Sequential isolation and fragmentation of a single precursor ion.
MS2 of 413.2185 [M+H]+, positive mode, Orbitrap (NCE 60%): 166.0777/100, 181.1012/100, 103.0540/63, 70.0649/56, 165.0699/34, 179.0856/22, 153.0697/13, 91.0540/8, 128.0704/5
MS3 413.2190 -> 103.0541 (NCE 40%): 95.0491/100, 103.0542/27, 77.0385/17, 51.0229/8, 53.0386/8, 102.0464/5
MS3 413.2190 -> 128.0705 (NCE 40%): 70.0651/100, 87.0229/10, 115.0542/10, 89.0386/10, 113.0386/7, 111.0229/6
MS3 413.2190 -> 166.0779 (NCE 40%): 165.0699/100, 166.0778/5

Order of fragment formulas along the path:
C22H29N4O4+ -(C14H22N4O4)-> C8H7+
C22H29N4O4+ -(C16H19N3O2)-> C6H10NO2+
C22H29N4O4+ -(C9H19N4O4)-> C13H10+
Question: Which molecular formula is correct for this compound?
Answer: C22H28N4O4
Question: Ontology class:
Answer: Benzenoids > Benzene and substituted derivatives > Diphenylmethanes
Question: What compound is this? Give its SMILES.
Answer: NC(N)=NCCCC(NC(=O)COCC(c1ccccc1)c1ccccc1)C(=O)O
